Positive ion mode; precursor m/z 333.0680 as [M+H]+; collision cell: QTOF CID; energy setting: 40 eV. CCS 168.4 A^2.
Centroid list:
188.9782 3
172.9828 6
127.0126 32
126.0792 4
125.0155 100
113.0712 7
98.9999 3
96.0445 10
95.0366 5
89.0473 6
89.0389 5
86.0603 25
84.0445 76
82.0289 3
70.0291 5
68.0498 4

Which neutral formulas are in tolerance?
C14H13ClN6S (-1.1 ppm), C11H11ClF2N6O2 (+2.2 ppm), C13H17ClN2O4S (+2.9 ppm), C12H14F2N4OS2 (+9.1 ppm), C13H14ClFN2O5 (+9.6 ppm); 103 CHNOPSFCl formulas within 10 ppm
Neutral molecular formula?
C13H17ClN2O4S
Proposed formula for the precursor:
C13H18ClN2O4S+
Any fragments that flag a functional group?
125.0155 = chlorobenzyl
Substructures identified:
amide; sulfonamide; benzene ring; morpholine; aryl chloride
What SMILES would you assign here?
CNC(=O)C1CN(S(=O)(=O)c2cccc(Cl)c2C)CCO1
Any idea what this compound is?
4-(3-chloro-2-methylbenzenesulfonyl)-N-methylmorpholine-2-carboxamide
